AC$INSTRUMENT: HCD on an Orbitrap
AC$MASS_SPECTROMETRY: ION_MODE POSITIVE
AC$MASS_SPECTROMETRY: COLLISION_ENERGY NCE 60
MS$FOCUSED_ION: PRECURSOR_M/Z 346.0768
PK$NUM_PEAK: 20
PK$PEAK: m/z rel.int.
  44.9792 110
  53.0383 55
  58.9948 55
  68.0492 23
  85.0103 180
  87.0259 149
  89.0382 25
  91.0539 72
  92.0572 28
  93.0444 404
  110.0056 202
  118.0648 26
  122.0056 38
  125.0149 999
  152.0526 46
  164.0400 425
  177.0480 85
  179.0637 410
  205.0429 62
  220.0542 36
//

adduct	[M+H]+
formula	C17H16ClN3OS
smiles	CCc1nc(-n2cccc2)sc1C(=O)NCc1ccccc1Cl
